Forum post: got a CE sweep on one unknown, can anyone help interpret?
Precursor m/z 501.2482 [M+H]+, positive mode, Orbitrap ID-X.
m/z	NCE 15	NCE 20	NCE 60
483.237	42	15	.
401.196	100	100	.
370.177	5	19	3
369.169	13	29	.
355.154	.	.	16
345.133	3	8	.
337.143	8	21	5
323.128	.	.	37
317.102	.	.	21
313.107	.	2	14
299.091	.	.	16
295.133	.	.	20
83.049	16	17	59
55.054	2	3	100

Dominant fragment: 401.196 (C23H29O6+) at low energy, 55.054 (C4H7+) at high energy.
Based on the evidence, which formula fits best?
C28H36O8
Classification:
Phenylpropanoids and polyketides / Tannins
Structure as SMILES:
CC=C(C)C(=O)Oc1c(OC)c(OC)cc2c1-c1c(cc(OC)c(OC)c1OC)CC(C)(O)C(C)C2
